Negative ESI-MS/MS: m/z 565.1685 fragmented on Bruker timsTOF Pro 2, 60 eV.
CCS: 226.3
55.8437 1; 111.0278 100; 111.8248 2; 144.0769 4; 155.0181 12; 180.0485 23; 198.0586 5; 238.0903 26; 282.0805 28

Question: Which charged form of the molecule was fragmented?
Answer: [2M-H]-
Question: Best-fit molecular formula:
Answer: C13H17NO4S
Question: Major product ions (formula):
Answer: 282.0805 C13H16NO4S-; 238.0903 C12H16NO2S-; 198.0586 C9H12NO2S-; 180.0485 C9H10NOS-; 111.0278 C6H7S-
Question: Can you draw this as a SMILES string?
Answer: Cc1cc(C(=O)N2CCOCC2CC(=O)O)c(C)s1
